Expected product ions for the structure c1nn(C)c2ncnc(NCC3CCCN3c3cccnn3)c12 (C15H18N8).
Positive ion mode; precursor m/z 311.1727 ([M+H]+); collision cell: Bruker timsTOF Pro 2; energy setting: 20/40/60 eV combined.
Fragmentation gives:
over 30%: 162.1031, 311.1737. 5 to 30%: 108.0562, 120.0562, 134.0719. up to 5%: 81.0455.
CCS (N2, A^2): 170.8
